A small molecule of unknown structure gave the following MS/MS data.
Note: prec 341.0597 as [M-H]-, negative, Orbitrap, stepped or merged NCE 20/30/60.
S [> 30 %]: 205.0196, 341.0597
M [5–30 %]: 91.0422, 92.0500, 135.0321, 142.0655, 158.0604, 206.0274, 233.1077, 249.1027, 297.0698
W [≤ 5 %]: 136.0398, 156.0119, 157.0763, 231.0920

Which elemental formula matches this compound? C17H14N2O4S. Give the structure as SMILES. Cc1cc(S(=O)(=O)Nc2cccc(C(=O)O)c2)c2ncccc2c1.
